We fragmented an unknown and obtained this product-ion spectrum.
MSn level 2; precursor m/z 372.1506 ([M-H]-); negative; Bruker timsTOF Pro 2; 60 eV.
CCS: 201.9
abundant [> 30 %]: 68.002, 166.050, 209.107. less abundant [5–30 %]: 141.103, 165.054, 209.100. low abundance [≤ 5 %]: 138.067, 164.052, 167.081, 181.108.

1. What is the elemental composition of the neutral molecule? C18H23N5O2S
2. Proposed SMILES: N1CCN(C(=O)Nc2nnc(-c3cc(C)cc(C)c3)s2)C(C(C)C)C1=O
3. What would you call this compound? N-[5-(3,5-dimethylphenyl)-1,3,4-thiadiazol-2-yl]-3-oxo-2-(propan-2-yl)piperazine-1-carboxamide
